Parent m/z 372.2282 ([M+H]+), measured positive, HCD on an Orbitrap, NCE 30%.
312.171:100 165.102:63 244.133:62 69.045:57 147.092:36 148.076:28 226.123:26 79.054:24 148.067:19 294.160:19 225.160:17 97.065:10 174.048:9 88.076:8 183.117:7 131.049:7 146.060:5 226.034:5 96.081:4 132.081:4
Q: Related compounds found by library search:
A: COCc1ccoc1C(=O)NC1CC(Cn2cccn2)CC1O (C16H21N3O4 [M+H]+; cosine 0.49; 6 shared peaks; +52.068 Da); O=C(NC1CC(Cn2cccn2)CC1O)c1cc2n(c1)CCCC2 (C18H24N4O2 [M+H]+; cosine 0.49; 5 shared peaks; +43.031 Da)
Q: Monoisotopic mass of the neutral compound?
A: 371.2209
Q: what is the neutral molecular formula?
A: C21H29N3O3
Q: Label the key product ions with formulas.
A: 312.171 C18H22N3O2+; 244.133 C15H18NO2+; 165.102 C9H13N2O+
Q: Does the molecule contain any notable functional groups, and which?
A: amide; alcohol; benzene ring; pyrazole
Q: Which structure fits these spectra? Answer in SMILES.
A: CC(C)OCc1ccccc1CC(=O)NC1CC(Cn2cccn2)CC1O
